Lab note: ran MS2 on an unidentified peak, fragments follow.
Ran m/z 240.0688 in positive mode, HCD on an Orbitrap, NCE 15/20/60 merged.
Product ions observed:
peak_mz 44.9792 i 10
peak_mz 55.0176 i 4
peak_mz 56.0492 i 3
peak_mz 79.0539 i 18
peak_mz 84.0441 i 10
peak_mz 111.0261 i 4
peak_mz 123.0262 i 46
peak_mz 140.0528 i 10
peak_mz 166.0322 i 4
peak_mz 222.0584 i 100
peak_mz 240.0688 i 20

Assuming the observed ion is [M+H]+, M is 240.0688 - 1.0073 = 239.0615 Da.
Got 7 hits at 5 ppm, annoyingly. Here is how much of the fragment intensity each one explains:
C11H13NO3S -0.4 ppm, 100%
C9H15F2NS2 +0.5 ppm, 22%
C9H7F2N5O -1.4 ppm, 64%
C6H14ClN5OS +3.2 ppm, 24%
Annotation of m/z 123.0262 as C7H7S+ requires C11H13NO3S; C9H7F2N5O cannot supply it.
Fragment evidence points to C11H13NO3S; deviation -0.4 ppm, 6 rings plus double bonds.
Key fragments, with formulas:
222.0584 C11H12NO2S+, loss of water (H2O)
140.0528 C7H10NS+, loss of C4H4O3
123.0262 C7H7S+, loss of C4H7NO3
111.0261 C6H7S+, loss of C5H7NO3
84.0441 C4H6NO+, loss of C7H8O2S
This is 4-oxo-4-{4H,5H,6H,7H-thieno[3,2-c]pyridin-5-yl}butanoic acid (C11H13NO3S): O=C(O)CCC(=O)N1CCc2sccc2C1
